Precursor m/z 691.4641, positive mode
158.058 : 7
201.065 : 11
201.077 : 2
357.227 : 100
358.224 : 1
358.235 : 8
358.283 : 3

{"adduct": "[2M+Na]+", "formula": "C18H30N4O2", "fragments": "357.227 C18H30N4NaO2+, 201.065 C11H9N2O2+, 158.058 C8H9NNaO+", "rdbe": "6", "smiles": "CCN(CC)C1CCN(C(=O)NCc2c(C)cc(C)[nH]c2=O)CC1", "instrument": "Bruker timsTOF Pro 2", "collision_energy": "20/40/60 eV combined", "ccs": "269.5"}
